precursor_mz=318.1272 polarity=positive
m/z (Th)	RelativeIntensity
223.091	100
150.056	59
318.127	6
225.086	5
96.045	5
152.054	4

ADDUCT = [M+H]+
FORMULA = C16H19N3O2S
SMILES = O=C(CCn1ccccc1=O)N1CCCC(c2nccs2)C1
INSTRUMENT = Bruker timsTOF Pro 2
COLLISION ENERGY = 20 eV
CCS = 165.3
